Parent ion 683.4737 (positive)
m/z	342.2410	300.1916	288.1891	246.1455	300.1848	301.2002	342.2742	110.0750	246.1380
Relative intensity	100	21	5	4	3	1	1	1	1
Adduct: [2M+H]+
Formula: C18H27N7
Fragments: 342.2410 C18H28N7+; 300.1916 C15H22N7+; 246.1455 C11H16N7+
Smiles: CC(C)n1cnnc1C1CCN(c2cc(NCC3CC3)ncn2)CC1
Instrument: Bruker timsTOF Pro 2
Collision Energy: 60 eV
Ccs: 266.8
